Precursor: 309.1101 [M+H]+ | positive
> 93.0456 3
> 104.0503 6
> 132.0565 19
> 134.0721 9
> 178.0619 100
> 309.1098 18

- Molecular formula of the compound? C15H12N6O2
- Assign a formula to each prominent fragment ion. 178.0619 C8H8N3O2+, 134.0721 C7H8N3+, 132.0565 C7H6N3+
- Give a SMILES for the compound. Cn1cnc2cc(C(=O)OCc3ccc4[nH]nnc4c3)cnc21
- Compound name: (1H-1,2,3-benzotriazol-5-yl)methyl 3-methyl-3H-imidazo[4,5-b]pyridine-6-carboxylate
- Which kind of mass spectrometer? Bruker timsTOF Pro 2
- CE: 20/40/60 eV combined
- Collision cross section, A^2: 183.3
